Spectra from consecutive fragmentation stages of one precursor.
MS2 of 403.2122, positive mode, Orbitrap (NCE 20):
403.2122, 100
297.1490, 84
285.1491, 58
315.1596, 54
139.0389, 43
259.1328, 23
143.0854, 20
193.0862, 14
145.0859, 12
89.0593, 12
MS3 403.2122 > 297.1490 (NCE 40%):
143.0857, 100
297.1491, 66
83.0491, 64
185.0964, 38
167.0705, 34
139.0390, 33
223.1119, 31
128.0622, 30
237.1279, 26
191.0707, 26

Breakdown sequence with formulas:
C23H31O6+ -(C4H10O3)-> C19H21O3+
1. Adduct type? [M+H]+
2. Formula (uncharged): C23H30O6
3. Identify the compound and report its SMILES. COc1cc(C=CC=CC=CC(C)=CC2(C)OC(C)C(C)(O)C2O)oc(=O)c1C
